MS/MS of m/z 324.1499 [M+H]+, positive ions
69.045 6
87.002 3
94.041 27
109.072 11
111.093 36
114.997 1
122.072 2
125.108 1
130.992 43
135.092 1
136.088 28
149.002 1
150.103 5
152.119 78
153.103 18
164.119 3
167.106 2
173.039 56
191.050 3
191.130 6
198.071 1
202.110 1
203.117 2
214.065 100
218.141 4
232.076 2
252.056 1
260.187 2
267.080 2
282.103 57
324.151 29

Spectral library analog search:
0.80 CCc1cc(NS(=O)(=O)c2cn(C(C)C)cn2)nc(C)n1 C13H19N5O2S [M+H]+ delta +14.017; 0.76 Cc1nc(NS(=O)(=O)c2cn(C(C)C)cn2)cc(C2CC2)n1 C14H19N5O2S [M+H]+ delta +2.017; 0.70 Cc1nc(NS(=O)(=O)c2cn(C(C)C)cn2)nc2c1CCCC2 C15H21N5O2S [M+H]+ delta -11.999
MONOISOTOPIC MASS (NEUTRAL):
323.1416
Which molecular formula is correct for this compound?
C14H21N5O2S
Loss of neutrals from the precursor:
C3H6 (propene) to 282.103
In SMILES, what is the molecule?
CC(C)n1cnc(S(=O)(=O)Nc2ccnc(C(C)(C)C)n2)c1
Instrument:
Bruker timsTOF Pro 2
Which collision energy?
40 eV
CCS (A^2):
183.4
